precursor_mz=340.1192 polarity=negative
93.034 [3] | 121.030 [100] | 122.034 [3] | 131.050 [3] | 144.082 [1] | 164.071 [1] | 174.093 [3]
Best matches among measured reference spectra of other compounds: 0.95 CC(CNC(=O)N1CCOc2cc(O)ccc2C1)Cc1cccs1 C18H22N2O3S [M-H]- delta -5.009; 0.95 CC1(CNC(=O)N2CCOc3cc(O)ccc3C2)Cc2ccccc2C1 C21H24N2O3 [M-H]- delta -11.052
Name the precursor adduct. [M-H]-
Based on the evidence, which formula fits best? C19H19NO5
Annotate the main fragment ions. 121.030 C7H5O2-
Structure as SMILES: O=C(O)c1ccccc1CCC(=O)N1CCOc2cc(O)ccc2C1
MS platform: Bruker timsTOF Pro 2
Collision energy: 40 eV
CCS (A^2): 178.2
